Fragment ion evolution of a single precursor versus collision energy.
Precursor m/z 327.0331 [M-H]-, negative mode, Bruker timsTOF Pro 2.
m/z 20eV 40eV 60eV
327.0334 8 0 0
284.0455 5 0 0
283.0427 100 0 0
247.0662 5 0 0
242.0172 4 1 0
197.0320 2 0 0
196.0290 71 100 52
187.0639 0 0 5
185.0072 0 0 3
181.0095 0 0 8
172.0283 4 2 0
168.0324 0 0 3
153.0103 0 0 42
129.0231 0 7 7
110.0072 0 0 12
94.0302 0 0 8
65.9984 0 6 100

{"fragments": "283.0427 C11H12ClN4OS-, 110.0072 C5H4NS-", "formula": "C12H13ClN4O3S", "name": "2-{2-[(4-chloro-1,5-dimethyl-1H-pyrazol-3-yl)formamido]ethyl}-1,3-thiazole-4-carboxylic acid", "smiles": "Cc1c(Cl)c(C(=O)NCCc2nc(C(=O)O)cs2)nn1C"}
